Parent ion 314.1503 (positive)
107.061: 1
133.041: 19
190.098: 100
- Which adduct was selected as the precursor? [M+H]+
- What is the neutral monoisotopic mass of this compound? 313.1426
- Neutral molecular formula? C17H19N3O3
- Which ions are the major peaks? 190.098 C10H12N3O+, 133.041 C7H5N2O+
- In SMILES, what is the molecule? O(CC(C)NC(=O)c1cc(C#N)cn1C)c1ccccc1OC
- MS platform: Bruker timsTOF Pro 2
- CE: 20 eV
- Collision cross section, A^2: 178.2
